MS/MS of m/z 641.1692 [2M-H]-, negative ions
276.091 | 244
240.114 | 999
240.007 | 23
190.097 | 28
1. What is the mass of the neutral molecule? 321.0880
2. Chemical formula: C15H16ClN3O3
3. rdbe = 9
4. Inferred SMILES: CCn1nc(C)c(C(=O)Nc2ccc(Cl)c(C(=O)O)c2)c1C
5. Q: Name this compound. 2-chloro-5-(1-ethyl-3,5-dimethyl-1H-pyrazole-4-amido)benzoic acid
6. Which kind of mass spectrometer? Bruker timsTOF Pro 2
7. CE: 60 eV
8. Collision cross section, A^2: 245.8
